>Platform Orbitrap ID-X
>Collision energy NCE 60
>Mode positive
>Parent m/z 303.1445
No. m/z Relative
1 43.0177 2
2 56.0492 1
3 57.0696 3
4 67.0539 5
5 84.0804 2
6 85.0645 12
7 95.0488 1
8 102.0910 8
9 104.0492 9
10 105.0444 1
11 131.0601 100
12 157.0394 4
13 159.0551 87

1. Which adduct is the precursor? [M+H]+
2. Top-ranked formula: C15H18N4O3
3. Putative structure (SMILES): O=C(NCc1nccnc1-c1ccoc1)NCC1CCCO1
